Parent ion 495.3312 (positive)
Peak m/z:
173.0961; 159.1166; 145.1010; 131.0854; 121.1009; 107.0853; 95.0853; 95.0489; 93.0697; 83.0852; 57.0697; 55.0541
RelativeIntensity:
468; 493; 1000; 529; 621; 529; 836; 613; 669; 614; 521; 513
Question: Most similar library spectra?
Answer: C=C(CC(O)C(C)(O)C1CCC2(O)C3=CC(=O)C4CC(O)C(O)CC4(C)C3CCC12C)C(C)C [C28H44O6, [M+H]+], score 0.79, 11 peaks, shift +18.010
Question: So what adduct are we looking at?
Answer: [M+H]+
Question: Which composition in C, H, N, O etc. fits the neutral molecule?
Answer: C28H46O7
Question: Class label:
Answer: Steroids and steroid derivatives / Bile acids, alcohols and derivatives
Question: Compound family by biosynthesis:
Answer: Terpenoids / Steroids / Ecdysteroids
Question: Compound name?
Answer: Panuosterone
Question: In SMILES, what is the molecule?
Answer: CC(C)C(C)(O)CC(O)C(C)(O)C1CCC2(O)C3=CC(=O)C4CC(O)C(O)CC4(C)C3CCC12C
Question: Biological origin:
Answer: Tapinella panuoides
Question: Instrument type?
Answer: Orbitrap ID-X
Question: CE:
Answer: NCE 60%
